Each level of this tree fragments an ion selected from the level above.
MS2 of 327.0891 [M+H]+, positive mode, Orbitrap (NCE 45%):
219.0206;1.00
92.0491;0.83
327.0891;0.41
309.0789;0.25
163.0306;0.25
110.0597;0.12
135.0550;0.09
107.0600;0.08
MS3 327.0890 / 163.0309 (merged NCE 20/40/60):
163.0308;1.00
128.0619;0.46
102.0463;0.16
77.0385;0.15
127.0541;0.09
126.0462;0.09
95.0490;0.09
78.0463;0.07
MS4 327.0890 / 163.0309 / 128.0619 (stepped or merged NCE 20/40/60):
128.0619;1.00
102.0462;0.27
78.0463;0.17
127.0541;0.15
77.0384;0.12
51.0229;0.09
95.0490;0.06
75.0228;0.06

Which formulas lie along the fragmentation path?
C18H16ClN2O2+, minus C8H8N2O2 gives C10H8Cl+, minus Cl gives C10H8+
1. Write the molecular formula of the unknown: C18H15ClN2O2
2. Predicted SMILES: Cc1ccc(-c2ccc(C(=O)NCc3cccnc3)o2)cc1Cl
